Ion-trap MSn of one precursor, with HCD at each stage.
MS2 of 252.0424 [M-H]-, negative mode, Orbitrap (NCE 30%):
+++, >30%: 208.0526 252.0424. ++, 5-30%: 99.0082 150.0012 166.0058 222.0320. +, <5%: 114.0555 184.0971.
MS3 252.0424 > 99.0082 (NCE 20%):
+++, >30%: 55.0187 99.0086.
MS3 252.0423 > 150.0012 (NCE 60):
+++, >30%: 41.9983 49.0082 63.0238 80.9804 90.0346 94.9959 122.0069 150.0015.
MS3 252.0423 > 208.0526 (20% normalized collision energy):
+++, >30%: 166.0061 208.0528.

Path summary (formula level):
C12H11ClNO3- -(C8H8ClN)-> C4H3O3-
C12H11ClNO3- -(CO2)-> C11H11ClNO-
1. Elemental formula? C12H12ClNO3
2. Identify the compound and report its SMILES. O=C(O)C1CC(=O)N(Cc2ccccc2Cl)C1
